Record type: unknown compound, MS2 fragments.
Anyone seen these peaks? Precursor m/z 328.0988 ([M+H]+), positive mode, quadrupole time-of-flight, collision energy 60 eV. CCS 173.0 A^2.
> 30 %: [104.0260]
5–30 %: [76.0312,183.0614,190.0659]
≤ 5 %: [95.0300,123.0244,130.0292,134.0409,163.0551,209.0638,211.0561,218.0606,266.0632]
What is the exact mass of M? 327.0907. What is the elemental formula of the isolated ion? C18H15FNO4+. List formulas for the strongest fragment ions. 209.0638 C14H8FN+; 104.0260 C7H4O+; 76.0312 C6H4+. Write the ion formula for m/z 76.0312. C6H4+. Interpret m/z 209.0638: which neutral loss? C4H7O4. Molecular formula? C18H14FNO4. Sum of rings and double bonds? 12. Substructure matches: ester; alcohol; benzene ring; aryl fluoride. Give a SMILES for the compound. O=C(OCCO)c1ccccc1-c1ncc(-c2ccccc2F)o1. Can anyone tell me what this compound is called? 2-hydroxyethyl 2-[5-(2-fluorophenyl)-1,3-oxazol-2-yl]benzoate.
